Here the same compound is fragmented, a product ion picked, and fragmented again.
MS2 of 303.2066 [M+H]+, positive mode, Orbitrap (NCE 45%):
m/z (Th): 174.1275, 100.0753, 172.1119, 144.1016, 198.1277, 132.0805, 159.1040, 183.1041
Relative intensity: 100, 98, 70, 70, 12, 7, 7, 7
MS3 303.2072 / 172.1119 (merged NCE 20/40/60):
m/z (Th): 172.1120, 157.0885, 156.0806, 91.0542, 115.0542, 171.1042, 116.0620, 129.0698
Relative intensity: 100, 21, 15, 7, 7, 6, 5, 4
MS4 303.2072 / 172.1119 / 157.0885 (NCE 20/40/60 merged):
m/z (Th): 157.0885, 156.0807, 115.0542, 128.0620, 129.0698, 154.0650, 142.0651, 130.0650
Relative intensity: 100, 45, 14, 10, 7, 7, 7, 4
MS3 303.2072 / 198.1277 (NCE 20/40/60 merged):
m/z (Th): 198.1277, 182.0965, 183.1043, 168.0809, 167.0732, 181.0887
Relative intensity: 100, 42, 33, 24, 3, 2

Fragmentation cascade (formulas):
C18H27N2O2+, minus C6H13NO2 gives C12H14N+, minus CH3 gives C11H11N+
C18H27N2O2+, minus C4H11NO2 gives C14H16N+
{"formula": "C18H26N2O2", "smiles": "Cc1ccc2c(c1)c(C)c(C)n2CC(O)CN1CCOCC1"}
